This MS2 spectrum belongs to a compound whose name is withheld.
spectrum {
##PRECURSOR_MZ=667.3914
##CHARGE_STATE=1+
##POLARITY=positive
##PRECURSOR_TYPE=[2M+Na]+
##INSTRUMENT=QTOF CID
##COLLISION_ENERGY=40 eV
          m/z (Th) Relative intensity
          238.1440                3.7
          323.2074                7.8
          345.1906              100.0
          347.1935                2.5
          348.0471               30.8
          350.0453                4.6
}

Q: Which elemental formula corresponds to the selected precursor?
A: C32H52N8NaO6+
Q: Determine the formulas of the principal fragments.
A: 345.1906 C16H26N4NaO3+
Q: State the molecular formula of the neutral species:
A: C16H26N4O3
Q: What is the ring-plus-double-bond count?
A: 6
Q: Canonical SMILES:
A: CC1N(C(=O)CCc2nc(N(C)C)no2)CCC12CCOCC2
